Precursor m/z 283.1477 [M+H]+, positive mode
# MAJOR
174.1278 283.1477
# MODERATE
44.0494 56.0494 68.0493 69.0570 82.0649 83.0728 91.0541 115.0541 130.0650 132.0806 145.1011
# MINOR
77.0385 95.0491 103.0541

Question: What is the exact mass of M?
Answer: 282.1402
Question: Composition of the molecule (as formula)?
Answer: C14H22N2O2S
Question: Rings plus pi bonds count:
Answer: 5
Question: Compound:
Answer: 4-benzyl-N,N-dimethylpiperidine-1-sulfonamide
Question: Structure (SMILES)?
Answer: CN(C)S(=O)(=O)N1CCC(Cc2ccccc2)CC1
Question: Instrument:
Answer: Orbitrap ID-X, MSn scans merged into one pseudo-MS2
Question: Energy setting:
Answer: NCE 20/30/40/60 merged
